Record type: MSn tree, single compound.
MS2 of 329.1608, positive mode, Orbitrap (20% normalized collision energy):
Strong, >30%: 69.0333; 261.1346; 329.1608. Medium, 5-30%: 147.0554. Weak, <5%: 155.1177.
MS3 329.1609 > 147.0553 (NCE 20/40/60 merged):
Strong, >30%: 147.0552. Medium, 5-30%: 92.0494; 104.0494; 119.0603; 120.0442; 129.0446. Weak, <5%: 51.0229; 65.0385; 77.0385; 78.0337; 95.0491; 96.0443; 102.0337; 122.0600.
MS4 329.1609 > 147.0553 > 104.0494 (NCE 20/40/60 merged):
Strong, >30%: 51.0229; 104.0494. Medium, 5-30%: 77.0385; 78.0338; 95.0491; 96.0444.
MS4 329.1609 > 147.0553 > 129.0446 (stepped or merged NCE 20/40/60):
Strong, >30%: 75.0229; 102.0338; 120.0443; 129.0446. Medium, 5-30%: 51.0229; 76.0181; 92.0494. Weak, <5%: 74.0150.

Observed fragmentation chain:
C17H21N4O3+ -(C9H14N2O2)-> C8H7N2O+ -(CHNO)-> C7H6N+
C17H21N4O3+ -(C9H14N2O2)-> C8H7N2O+ -(H2O)-> C8H5N2+
adduct	[M+H]+
formula	C17H20N4O3
smiles	O=C1CC(C(=O)N2CCN(C(=O)C3CC3)CC2)c2cccnc2N1
